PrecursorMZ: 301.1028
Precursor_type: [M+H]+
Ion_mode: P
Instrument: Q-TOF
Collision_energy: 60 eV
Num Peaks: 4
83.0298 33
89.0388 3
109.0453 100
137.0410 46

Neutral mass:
300.0944
Formula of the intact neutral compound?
C13H17FN2O3S
Tentative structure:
Cc1cccc(C(=O)N2CCCC(S(N)(=O)=O)C2)c1F
